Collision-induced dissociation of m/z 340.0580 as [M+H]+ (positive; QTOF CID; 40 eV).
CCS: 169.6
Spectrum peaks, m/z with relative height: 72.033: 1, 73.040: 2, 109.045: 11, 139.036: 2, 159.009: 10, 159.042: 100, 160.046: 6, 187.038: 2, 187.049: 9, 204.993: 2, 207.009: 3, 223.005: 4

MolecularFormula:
C11H12F3N3O4S
Deduced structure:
Cc1cc(C(F)(F)F)ccc1S(=O)(=O)NC(C(N)=O)C(N)=O
